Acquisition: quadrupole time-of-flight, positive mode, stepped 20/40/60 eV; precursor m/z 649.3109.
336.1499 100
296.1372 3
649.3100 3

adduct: [2M+Na]+
formula: C15H21F2N3O2
smiles: O=C(NC(C(F)F)C1CCCCC1)c1cc2n(n1)CCCO2
name: N-(1-cyclohexyl-2,2-difluoroethyl)-5H,6H,7H-pyrazolo[3,2-b][1,3]oxazine-2-carboxamide
